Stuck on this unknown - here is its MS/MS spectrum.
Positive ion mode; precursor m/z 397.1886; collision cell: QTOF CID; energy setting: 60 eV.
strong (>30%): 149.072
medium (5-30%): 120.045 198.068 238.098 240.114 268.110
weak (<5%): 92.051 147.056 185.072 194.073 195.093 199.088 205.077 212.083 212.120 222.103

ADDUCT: [M+H]+
FORMULA: C21H24N4O4
SMILES: O=C(Nc1cccc(C(=O)N2CCCCC2C(=O)O)c1)c1n[nH]c2c1CCCC2
